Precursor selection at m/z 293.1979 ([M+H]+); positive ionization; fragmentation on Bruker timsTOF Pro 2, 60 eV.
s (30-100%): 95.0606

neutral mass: 292.1899
candidate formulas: C12H25FN4O3 (-1.5 ppm), C15H24N4O2 (+2.4 ppm), C14H29ClN2O2 (-3.9 ppm), C14H28O6 (+7.0 ppm), C12H28N4O2S (-9.2 ppm); 10 CHNOPSFCl formulas within 10 ppm
formula: C15H24N4O2
fragments: 95.0606 C5H7N2+
smiles: COC1CC(C(=O)N2CCCC2)N(Cc2ccnn2C)C1
